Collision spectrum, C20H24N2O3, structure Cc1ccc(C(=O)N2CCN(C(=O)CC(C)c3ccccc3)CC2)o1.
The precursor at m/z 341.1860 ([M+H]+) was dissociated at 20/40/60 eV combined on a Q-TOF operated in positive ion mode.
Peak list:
m/z,int,assignment
195.114,100,C10H15N2O2+
109.029,68,C6H5O2+
105.070,42,C8H9+
152.071,11,C8H10NO2+
341.187,6,C20H25N2O3+
91.055,4,C7H7+
103.055,3,C8H7+
77.039,3,C6H5+
113.071,3,C5H9N2O+
79.055,3,C6H7+
Ion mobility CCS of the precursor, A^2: 182.8
